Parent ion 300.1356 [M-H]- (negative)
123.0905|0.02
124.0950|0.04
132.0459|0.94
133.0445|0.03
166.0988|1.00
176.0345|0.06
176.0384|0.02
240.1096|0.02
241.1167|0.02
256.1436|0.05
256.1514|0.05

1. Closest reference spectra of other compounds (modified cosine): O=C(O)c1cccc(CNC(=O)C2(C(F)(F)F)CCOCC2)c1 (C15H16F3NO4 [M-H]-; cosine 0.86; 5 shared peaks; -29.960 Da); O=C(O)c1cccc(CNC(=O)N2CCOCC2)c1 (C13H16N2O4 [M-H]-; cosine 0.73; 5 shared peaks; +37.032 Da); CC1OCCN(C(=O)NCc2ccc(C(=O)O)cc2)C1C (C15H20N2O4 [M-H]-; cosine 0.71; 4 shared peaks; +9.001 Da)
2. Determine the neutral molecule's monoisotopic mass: 301.1426
3. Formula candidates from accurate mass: C16H19N3O3 (+0.8 ppm), C14H16FN7 (-7.5 ppm), C10H24ClN3O5 (+8.1 ppm), C12H15N9O (+9.7 ppm); 31 CHNOPSFCl formulas within 10 ppm
4. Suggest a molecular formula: C16H19N3O3
5. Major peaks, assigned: 176.0345 C9H6NO3-; 166.0988 C8H12N3O-; 132.0459 C8H6NO-
6. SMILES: Cc1ccc(NC(=O)c2cc(C(C)C)nn2C)cc1C(=O)O
7. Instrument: Bruker timsTOF Pro 2
8. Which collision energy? 40 eV
9. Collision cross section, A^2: 185.4
